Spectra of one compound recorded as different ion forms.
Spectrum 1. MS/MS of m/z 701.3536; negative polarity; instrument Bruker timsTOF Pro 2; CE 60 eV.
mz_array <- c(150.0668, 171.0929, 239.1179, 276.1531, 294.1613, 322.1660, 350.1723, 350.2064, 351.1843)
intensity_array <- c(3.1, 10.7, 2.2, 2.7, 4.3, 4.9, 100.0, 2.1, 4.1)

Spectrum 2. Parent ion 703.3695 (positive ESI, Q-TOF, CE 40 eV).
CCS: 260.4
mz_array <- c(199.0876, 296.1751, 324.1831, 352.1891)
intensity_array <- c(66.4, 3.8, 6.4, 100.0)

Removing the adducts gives 351.1804 from 701.3536 as [2M-H]-; 351.1811 from 703.3695 as [2M+H]+.
1. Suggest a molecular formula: C18H21N7O
2. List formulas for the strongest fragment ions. from the [2M-H]- precursor, 350.1723 C18H20N7O-, 171.0929 C11H11N2-
3. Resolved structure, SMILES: Cc1cc(C)n(-c2ccc(C(=O)N3CCCC(c4nnn[nH]4)C3)cc2)n1
